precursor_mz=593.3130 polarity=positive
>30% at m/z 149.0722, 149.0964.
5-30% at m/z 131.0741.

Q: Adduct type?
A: [2M+H]+
Q: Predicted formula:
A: C18H20N2O2
Q: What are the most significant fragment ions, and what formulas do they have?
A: 149.0964 C10H13O+; 149.0722 C8H9N2O+; 131.0741 C9H9N+
Q: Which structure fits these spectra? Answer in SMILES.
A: COc1ccc(C)cc1C(C)Nc1ccc2c(c1)C(=O)NC2
Q: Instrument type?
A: Bruker timsTOF Pro 2
Q: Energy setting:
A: 40 eV
Q: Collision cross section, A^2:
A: 238.6
